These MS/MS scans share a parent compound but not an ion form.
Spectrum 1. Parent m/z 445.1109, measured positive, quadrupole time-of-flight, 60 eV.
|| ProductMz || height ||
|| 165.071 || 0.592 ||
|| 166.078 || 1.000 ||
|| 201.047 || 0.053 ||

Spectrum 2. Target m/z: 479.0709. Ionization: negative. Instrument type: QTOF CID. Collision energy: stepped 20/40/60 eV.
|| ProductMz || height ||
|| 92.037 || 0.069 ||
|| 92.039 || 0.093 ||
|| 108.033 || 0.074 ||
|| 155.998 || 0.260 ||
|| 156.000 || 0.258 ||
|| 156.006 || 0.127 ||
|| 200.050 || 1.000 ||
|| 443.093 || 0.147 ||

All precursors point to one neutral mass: 444.1036 from 445.1109 as [M+H]+; 444.1015 from 479.0709 as [M+Cl]-.
Q: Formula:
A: C21H21ClN4O3S
Q: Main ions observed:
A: from the [M+Cl]- precursor, 443.093 C21H20ClN4O3S-, 200.050 C7H10N3O2S-, 92.039 C5H4N2-
Q: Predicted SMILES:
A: CN(C)S(=O)(=O)c1ccc(NC(=O)NC(c2ccccc2)c2cccc(Cl)c2)nc1
Q: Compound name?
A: 1-[(3-chlorophenyl)(phenyl)methyl]-3-[5-(dimethylsulfamoyl)pyridin-2-yl]urea
